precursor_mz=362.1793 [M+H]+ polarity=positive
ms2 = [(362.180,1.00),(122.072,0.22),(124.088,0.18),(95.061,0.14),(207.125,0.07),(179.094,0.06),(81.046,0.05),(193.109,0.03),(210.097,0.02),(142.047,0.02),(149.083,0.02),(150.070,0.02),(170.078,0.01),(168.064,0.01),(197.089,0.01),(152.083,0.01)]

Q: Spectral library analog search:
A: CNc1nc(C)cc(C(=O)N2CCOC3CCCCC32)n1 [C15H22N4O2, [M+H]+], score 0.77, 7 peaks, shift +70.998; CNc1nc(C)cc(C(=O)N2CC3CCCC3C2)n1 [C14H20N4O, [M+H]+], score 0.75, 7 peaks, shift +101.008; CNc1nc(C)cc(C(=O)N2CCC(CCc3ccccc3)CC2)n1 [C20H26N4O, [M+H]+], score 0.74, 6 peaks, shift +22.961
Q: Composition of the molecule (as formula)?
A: C18H21F2N5O
Q: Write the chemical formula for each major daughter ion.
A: 207.125 C10H15N4O+, 179.094 C8H11N4O+
Q: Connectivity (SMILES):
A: n1c(C(=O)N2CCCN(c3ccc(F)c(F)c3)CC2)cc(C)nc1NC
Q: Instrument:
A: Bruker timsTOF Pro 2
Q: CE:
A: stepped 20/40/60 eV
Q: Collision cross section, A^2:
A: 177.6
